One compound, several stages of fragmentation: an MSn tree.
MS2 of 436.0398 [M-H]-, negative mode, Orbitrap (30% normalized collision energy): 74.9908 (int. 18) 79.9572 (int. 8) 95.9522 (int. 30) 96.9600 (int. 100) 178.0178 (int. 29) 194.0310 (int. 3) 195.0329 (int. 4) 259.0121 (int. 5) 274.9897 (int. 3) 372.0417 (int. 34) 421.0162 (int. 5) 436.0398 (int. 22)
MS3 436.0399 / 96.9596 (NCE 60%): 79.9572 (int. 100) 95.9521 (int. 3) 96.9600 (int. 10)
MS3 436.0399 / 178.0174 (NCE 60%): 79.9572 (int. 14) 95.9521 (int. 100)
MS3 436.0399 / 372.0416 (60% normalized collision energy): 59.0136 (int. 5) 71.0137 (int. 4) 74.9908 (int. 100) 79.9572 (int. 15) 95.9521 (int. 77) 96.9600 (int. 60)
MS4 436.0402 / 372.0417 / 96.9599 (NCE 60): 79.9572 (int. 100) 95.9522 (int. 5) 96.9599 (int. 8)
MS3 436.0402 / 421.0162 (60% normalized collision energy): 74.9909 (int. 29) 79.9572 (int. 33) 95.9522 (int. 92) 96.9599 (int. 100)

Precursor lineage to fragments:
C12H22NO10S3-, minus C12H21NO6S2 gives HO4S-
C12H22NO10S3-, minus C7H14O6S2 gives C5H8NO4S-
C12H22NO10S3-, minus CH4OS gives C11H18NO9S2-, minus C11H17NO5S gives HO4S-
C12H22NO10S3-, minus CH3 gives C11H19NO10S3-
1. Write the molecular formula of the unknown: C12H23NO10S3
2. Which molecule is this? Glucoraphanin
3. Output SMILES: C[S+]([O-])CCCCC(=NOS(=O)(=O)O)SC1OC(CO)C(O)C(O)C1O
4. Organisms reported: Brassica oleracea, Brassica rapa, among others
